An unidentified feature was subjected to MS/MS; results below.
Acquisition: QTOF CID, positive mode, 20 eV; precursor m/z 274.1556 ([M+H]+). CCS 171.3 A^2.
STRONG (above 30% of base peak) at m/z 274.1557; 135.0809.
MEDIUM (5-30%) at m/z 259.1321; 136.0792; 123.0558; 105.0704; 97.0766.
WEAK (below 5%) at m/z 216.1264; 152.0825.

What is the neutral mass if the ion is [M+H]+? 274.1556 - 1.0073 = 273.1483 Da.
Mass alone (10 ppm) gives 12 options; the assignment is C15H19N3O2, error +2.2 ppm, RDBE 8.
Breaking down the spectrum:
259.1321 C14H17N3O2+, loss of a methyl radical (CH3)
152.0825 C7H10N3O+, loss of C8H10O
135.0809 C9H11O+, loss of C6H9N3O
123.0558 C6H7N2O+, loss of C9H13NO
105.0704 C8H9+, loss of C7H11N3O2
97.0766 C5H9N2+, loss of C10H11NO2
Identified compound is N-[(2-methoxy-3-methylphenyl)methyl]-1,3-dimethyl-1H-pyrazole-5-carboxamide; C15H19N3O2; Cn1nc(C)cc1C(=O)NCc1cccc(C)c1OC
